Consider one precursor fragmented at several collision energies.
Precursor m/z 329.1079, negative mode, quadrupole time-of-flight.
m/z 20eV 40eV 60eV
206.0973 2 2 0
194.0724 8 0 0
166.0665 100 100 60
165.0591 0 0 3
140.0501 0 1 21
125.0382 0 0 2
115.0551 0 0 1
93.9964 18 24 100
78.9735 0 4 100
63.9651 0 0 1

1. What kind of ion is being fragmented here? [M-H]-
2. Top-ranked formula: C16H18N4O2S
3. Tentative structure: CC(C)(NS(C)(=O)=O)c1cn(-c2cccc3ccccc23)nn1
4. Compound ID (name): N-{2-[1-(naphthalen-1-yl)-1H-1,2,3-triazol-4-yl]propan-2-yl}methanesulfonamide
